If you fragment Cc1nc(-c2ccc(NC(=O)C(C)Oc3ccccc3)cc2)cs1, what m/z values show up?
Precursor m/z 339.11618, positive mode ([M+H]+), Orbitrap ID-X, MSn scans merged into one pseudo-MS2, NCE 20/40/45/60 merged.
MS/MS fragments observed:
# Major (30-100%)
230.05090 / 245.07437 / 339.11575
# Moderate (5-30%)
51.02289 / 77.03846 / 115.05413 / 128.06196 / 134.01839 / 143.07286 / 160.02146 / 161.02930 / 163.04497 / 176.05286 / 190.05580 / 201.04806 / 202.05596 / 202.06844 / 203.07637 / 217.07950 / 246.08215
